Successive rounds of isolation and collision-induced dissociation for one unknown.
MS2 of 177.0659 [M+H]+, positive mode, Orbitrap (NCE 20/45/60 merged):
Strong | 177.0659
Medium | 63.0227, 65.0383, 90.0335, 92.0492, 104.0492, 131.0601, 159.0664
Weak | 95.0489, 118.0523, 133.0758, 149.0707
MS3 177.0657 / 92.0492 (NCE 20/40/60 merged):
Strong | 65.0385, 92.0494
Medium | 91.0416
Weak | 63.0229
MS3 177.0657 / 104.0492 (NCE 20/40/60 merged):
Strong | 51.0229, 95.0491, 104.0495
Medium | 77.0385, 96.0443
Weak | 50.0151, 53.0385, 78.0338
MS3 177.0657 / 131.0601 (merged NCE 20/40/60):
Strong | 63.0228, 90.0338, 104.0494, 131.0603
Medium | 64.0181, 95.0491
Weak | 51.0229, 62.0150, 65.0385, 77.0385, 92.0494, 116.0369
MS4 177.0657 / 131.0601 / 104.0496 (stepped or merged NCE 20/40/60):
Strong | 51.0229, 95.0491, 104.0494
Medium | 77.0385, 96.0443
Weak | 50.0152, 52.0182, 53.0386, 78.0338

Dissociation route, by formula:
C9H9N2O2+, minus CH2O2 gives C8H7N2+, minus CHN gives C7H6N+
Deduce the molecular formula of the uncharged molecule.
C9H8N2O2
Resolved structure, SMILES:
Cn1cnc2cccc(C(=O)O)c21
